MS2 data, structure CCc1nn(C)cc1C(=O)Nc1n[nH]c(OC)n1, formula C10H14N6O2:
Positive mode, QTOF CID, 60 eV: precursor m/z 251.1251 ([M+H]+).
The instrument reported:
• (109.075, 1.00)
• (137.070, 0.94)
• (94.052, 0.62)
• (122.047, 0.58)
• (89.046, 0.11)
Ion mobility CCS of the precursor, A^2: 156.0
